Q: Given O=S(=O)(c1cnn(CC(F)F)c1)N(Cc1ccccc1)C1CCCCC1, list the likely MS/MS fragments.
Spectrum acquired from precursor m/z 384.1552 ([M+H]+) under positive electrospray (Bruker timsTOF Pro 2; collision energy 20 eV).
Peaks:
peaks = [(91.0544, 999, "C7H7+"), (195.0035, 44, "C5H5F2N2O2S+"), (223.1045, 358), (224.0303, 199), (292.0923, 26, "C11H16F2N3O2S+"), (302.0771, 134, "C12H14F2N3O2S+"), (384.1558, 687, "C18H24F2N3O2S+")]
CCS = 190.9
